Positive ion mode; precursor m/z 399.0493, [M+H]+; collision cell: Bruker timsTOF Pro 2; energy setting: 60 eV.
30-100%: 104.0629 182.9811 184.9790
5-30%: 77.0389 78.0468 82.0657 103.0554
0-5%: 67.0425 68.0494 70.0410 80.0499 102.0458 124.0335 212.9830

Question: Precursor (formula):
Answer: C15H20BrN4O2S+
Question: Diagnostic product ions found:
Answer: 77.0389 = phenyl
Question: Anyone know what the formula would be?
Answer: C15H19BrN4O2S
Question: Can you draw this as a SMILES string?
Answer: Cc1cc(Br)cc(C)c1S(=O)(=O)N1CCCC(n2cncn2)C1
